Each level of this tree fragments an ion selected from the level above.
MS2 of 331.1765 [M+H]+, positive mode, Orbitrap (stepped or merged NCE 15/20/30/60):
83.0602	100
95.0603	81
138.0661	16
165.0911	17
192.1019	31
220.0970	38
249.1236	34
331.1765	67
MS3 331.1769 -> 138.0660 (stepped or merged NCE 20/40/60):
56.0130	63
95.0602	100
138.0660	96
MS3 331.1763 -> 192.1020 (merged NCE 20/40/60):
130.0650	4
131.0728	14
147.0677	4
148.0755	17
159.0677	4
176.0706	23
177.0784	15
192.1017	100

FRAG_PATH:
C17H23N4O3+ -(C11H15NO2)-> C6H8N3O+
C17H23N4O3+ -(C6H9N3O)-> C11H14NO2+
{"formula": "C17H22N4O3", "smiles": "COc1cc2c(cc1OC)CN(C(=O)NCc1cn[nH]c1C)CC2"}
